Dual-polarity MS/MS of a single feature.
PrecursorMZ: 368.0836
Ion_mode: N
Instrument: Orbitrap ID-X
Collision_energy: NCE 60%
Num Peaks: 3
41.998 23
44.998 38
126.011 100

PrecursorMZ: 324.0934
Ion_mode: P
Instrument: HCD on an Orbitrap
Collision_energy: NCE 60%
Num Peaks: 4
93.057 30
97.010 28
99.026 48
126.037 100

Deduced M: 323.0854 from 368.0836 as [M+HCOO]-; 323.0861 from 324.0934 as [M+H]+.
FORMULA: C15H18ClN3OS
FRAGMENTS: from the [M+H]+ precursor, 126.037 C6H8NS+, 99.026 C5H7S+, 97.010 C5H5S+, 93.057 C6H7N+
SMILES: CN(C)C(CNC(=O)Nc1ccc(Cl)cc1)c1cccs1
